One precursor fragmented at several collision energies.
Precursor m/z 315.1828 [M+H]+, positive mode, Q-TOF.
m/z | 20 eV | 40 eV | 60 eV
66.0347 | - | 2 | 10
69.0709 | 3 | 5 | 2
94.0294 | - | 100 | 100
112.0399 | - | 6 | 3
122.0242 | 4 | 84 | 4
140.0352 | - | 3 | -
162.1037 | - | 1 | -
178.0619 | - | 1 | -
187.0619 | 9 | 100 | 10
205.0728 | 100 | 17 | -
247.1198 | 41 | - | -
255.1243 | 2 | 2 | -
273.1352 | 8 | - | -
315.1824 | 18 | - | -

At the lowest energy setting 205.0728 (C9H9N4O2+) is the base peak; at the highest, 94.0294 (C5H4NO+) is.
What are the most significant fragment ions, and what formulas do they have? 247.1198 C12H15N4O2+; 205.0728 C9H9N4O2+; 187.0619 C9H7N4O+; 122.0242 C6H4NO2+; 94.0294 C5H4NO+
Anyone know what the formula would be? C17H22N4O2
Elucidated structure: CC(C)Oc1cccc(C(=O)Nc2cnn(C(C)C3CC3)c2)n1
